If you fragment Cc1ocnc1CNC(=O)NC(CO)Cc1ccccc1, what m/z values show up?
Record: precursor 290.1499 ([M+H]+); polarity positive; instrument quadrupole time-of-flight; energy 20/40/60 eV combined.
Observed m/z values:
	96.0454, 100
	113.0715, 34
	91.0552, 18
	152.1076, 9
	117.0708, 8
	69.0348, 3
	115.0546, 2
